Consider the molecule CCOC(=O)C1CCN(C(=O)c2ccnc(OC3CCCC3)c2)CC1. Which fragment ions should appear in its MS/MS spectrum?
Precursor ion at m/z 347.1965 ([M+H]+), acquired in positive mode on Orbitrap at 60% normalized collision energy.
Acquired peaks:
56.049 4
67.018 2
70.029 3
82.065 5
94.029 24
96.044 4
122.024 100
151.050 7
163.050 7
205.097 22
233.092 2
